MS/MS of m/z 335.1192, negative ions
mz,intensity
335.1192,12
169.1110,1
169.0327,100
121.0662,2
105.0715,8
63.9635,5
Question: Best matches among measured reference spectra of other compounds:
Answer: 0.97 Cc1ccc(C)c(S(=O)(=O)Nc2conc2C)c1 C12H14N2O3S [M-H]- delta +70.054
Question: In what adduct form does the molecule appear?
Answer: [M-H]-
Question: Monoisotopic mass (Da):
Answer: 336.1256
Question: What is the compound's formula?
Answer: C15H20N4O3S
Question: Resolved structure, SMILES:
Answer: C(C)(C)c1n[nH]c(C(N)=O)c1NS(=O)(=O)c1ccc(C)c(C)c1
Question: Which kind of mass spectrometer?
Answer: Bruker timsTOF Pro 2
Question: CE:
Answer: stepped 20/40/60 eV
Question: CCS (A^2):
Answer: 176.1
